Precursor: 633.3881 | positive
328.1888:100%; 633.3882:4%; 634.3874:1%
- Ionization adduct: [2M+Na]+
- Formula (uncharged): C18H27NO3
- Rings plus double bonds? 6
- Which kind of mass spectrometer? Bruker timsTOF Pro 2
- Which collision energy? 20 eV
- Collision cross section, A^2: 250.8
